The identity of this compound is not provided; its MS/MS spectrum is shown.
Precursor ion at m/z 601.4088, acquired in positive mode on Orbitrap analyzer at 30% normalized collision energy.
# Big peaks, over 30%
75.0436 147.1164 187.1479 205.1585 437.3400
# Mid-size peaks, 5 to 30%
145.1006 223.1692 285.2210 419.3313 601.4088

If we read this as [M+H-H2O]+, the neutral should be 601.4088 + 17.0033 = 618.4121 Da.
Accurate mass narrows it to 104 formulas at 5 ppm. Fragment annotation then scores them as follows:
C37H59FO4S +0.5 ppm, 100%
C29H55FN6O7 +0.7 ppm, 100%
C30H51FN10O3 -1.4 ppm, 100%
C36H58O8 -1.7 ppm, 100%
Fragment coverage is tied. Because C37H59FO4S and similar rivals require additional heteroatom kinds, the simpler C36H58O8 is chosen (-1.7 ppm; RDBE 8).
Sub-formulas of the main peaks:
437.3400 C30H45O2+, loss of C6H12O5
205.1585 C14H21O+, loss of C22H36O6
187.1479 C14H19+, loss of C22H38O7
147.1164 C11H15+, loss of C25H42O7
75.0436 C3H7O2+, loss of C33H50O5
Observed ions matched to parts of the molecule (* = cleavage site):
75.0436 *OC(C)C(*)O
Best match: CC1OC(OC2CCC3(C)C(CCC4(C)C3C=CC35OCC6(CCC(C)(C)CC63)C(O)CC45C)C2(C)CO)C(O)C(O)C1O [C36H58O8]
Biosynthesis-based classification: Terpenoids / Triterpenoids
